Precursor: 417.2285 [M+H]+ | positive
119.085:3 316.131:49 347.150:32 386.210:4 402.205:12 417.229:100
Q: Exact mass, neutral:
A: 416.2199
Q: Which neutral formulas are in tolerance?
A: C22H37FO2S2 (-1.6 ppm), C18H28N10S (-1.7 ppm), C13H31F2N8O3P (-3.0 ppm), C24H32O6 (+3.2 ppm), C18H33FN6S2 (+4.8 ppm); 52 CHNOPSFCl formulas within 5 ppm
Q: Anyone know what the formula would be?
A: C24H32O6
Q: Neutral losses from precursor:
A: CH3 (a methyl radical) to 402.205
Q: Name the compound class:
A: Tannins / Hydrolyzable tannins
Q: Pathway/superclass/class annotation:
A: Shikimates and Phenylpropanoids; Lignans; Dibenzocyclooctadienes lignans
Q: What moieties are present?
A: methoxy; benzene ring
Q: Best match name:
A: schisandrin A
Q: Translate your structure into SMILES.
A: c1c2c(c(OC)c(OC)c1OC)-c1c(cc(OC)c(OC)c1OC)CC(C)C(C)C2
Q: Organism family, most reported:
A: Schisandraceae
Q: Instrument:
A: Orbitrap ID-X
Q: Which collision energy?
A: NCE 20%
